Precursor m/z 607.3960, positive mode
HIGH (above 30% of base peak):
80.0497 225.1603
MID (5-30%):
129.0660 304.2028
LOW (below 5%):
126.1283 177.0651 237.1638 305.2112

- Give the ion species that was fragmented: [2M+H]+
- From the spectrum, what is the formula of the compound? C17H25N3O2
- Which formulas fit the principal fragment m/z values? 304.2028 C17H26N3O2+, 225.1603 C12H21N2O2+, 80.0497 C5H6N+
- Resolved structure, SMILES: O=C(NCc1ccc[nH]1)C1CC(=O)N(C2CCCCCC2)C1
- Which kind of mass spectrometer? Bruker timsTOF Pro 2
- Collision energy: 40 eV
- CCS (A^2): 248.3
